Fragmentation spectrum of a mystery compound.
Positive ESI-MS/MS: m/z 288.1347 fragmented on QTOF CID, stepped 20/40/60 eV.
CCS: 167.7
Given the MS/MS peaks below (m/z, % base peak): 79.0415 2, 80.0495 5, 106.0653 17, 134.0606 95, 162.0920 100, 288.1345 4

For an [M+H]+ ion, the uncharged species has mass 288.1347 - 1.0073 = 287.1274 Da.
formula_candidates=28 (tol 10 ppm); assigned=C15H17N3O3; error=+1.5 ppm; rdbe=9
Consistent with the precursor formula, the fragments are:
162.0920 C10H12NO+, loss of C5H6N2O2
134.0606 C8H8NO+, loss of C7H10N2O2
106.0653 C7H8N+, loss of C8H10N2O3
80.0495 C5H6N+, loss of C10H12N2O3
Correct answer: Cc1cc(C(=O)NC2CCCOC2c2ccncc2)no1 with formula C15H17N3O3
